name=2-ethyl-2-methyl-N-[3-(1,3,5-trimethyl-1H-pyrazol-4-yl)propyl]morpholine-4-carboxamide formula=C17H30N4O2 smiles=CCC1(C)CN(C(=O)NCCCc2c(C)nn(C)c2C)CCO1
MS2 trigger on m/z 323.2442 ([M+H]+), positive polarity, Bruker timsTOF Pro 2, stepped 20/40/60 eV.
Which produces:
strong (>30%): 323.245 [C17H31N4O2+] 194.130 [C10H16N3O+] 130.123 [C7H16NO+]
medium (5-30%): 168.150 [C9H18N3+] 156.103 [C8H14NO2+] 151.124 [C9H15N2+] 123.092 [C7H11N2+]
weak (<5%): 149.108 [C9H13N2+] 128.108 [C7H14NO+] 111.093 [C6H11N2+] 88.040 [C3H6NO2+] 87.081 [C5H11O+] 82.066 [C5H8N+] 70.030 [C3H4NO+]
